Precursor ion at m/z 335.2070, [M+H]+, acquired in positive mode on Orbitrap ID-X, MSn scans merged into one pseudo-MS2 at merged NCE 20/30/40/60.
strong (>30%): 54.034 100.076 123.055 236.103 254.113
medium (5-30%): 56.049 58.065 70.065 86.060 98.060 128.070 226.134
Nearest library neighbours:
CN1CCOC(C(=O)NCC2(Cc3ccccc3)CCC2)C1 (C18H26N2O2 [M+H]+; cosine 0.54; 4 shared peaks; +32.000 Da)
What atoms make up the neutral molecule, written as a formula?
C17H26N4O3
Identify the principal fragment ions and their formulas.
236.103 C11H14N3O3+, 123.055 C6H7N2O+, 100.076 C5H10NO+, 86.060 C4H8NO+, 54.034 C3H4N+
Substructure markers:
100.076 = methylene-morpholinium
Which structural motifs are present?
amide, morpholine, pyrazole
Translate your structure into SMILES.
C(=O)(c1cc(C)n(CC(=O)NC2CCCCC2)n1)N1CCOCC1
